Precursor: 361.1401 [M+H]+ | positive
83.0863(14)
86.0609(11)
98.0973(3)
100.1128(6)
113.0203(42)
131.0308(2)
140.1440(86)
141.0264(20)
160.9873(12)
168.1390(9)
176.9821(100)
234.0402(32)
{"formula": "C16H22F2N2O3S", "rdbe": "6", "smiles": "CC(C)(NS(=O)(=O)c1ccc(F)c(F)c1)C(=O)NCC1CCCC1", "name": "N-(cyclopentylmethyl)-2-(3,4-difluorobenzenesulfonamido)-2-methylpropanamide", "instrument": "Bruker timsTOF Pro 2", "collision_energy": "40 eV", "ccs": "185.2"}
